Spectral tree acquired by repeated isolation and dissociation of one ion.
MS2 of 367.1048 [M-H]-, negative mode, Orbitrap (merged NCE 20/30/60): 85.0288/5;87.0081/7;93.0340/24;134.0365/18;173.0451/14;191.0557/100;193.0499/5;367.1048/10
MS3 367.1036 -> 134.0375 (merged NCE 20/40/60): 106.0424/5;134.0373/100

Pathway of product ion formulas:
C17H19O9- -(C9H13O7)-> C8H6O2-
- What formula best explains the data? C17H20O9
- Which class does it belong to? Organooxygen compounds / Alcohols and polyols
- Natural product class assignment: Shikimates and Phenylpropanoids / Phenylpropanoids (C6-C3) / Cinnamic acids and derivatives
- Identify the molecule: 3-Feruloylquinic acid
- SMILES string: COc1cc(C=CC(=O)OC2CC(O)(C(=O)O)CC(O)C2O)ccc1O
- What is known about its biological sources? Coffea canephora, Artemisia annua, Prunus cerasus and others
